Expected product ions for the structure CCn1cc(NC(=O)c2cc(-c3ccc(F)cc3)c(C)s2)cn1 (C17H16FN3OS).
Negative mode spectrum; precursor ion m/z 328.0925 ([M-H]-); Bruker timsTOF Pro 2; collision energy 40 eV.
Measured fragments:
30-100%: [191.033 [C11H8FS-], 190.026 [C11H7FS-]]
5-30%: [189.018 [C11H6FS-], 171.027 [C11H7S-], 159.062]
0-5%: [170.020, 164.010, 157.046, 108.020 [C4H2N3O-]]
